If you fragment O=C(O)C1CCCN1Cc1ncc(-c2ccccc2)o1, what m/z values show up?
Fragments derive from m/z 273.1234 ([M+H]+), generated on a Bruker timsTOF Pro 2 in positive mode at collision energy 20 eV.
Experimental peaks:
strong (>30%): 158.0606
medium (5-30%): 103.0550 128.0712 227.1186 273.1237
Ion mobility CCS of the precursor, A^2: 164.4
